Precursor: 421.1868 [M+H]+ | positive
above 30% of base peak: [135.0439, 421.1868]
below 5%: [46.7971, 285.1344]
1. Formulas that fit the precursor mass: C17H31F3O6S (+0.4 ppm), C23H24N4O4 (-0.6 ppm), C14H30ClFN4O7 (+1.9 ppm); 73 CHNOPSFCl formulas within 5 ppm
2. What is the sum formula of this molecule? C23H24N4O4
3. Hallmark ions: 135.0439 = methylenedioxybenzyl or methoxybenzoyl
4. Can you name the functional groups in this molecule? ester; tertiary amine; benzene ring; piperazine; pyrimidine
5. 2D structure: C(C)OC(=O)c1nc(N2CCN(Cc3ccc4c(c3)OCO4)CC2)c2ccccc2n1
6. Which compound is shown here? ETHYL 4-{4-[(2H-1,3-BENZODIOXOL-5-YL)METHYL]PIPERAZIN-1-YL}QUINAZOLINE-2-CARBOXYLATE
7. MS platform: Orbitrap ID-X
8. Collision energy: 20% (normalized)
